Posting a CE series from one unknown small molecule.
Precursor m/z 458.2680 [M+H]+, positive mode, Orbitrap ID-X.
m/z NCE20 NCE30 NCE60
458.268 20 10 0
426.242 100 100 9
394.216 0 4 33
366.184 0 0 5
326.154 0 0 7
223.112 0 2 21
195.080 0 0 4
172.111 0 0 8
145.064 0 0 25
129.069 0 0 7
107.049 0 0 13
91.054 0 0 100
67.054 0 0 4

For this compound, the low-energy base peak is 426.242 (C29H32NO2+) and the high-energy base peak is 91.054 (C7H7+).
formula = C30H35NO3
smiles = COC(OC)C1CCN(c2ccc(C3c4ccc(O)cc4CCC3c3ccccc3)cc2)CC1
